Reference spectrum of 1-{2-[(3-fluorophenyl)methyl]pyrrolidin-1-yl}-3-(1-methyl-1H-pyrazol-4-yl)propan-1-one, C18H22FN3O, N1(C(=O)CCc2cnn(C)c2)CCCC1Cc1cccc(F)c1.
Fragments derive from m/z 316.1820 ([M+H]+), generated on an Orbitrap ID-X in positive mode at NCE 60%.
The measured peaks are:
| MZ | rel_int | Annotation |
| ---: | ---: | ---: |
| 54.034 | 3 | C3H4N+ |
| 68.049 | 2 | C4H6N+ |
| 70.065 | 23 | C4H8N+ |
| 95.060 | 100 | C5H7N2+ |
| 109.044 | 20 | C7H6F+ |
| 109.076 | 3 | C6H9N2+ |
| 135.060 | 6 | C9H8F+ |
| 137.071 | 3 | C7H9N2O+ |
| 163.091 | 3 | C11H12F+ |
| 180.118 | 3 | C11H15FN+ |
